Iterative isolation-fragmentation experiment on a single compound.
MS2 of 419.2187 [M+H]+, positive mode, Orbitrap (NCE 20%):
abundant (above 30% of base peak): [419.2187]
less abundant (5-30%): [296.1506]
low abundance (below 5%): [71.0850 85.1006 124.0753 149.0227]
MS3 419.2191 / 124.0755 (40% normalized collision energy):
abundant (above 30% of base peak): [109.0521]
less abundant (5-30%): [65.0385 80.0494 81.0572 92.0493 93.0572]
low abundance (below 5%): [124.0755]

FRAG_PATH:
C23H27N6O2+, minus C16H17N5O gives C7H10NO+
- From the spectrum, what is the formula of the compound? C23H26N6O2
- Proposed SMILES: COc1ccccc1NC(=O)Nc1cccc(-c2ccc(N3CCN(C)CC3)nn2)c1
